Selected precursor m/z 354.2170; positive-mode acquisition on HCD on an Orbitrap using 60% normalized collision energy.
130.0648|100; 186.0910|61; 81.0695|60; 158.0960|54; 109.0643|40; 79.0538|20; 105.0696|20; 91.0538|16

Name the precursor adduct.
[M+H-H2O]+
Formula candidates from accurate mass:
C13H33N5O5S (+0.1 ppm), C19H31F2N3S (-1.0 ppm), C21H29N3O3 (-1.6 ppm), C14H29N9OS (-3.5 ppm), C15H34ClN3O5 (+4.3 ppm); 22 CHNOPSFCl formulas within 5 ppm
Determine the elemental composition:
C21H29N3O3
Write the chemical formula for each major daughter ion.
186.0910 C12H12NO+, 158.0960 C11H12N+, 130.0648 C9H8N+
Which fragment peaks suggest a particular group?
91.0538 = benzyl/tropylium
What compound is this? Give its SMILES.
CC(=O)NCC12CC(C(=O)NCCc3ccccc3)(C1)C1(CCNCC1)O2
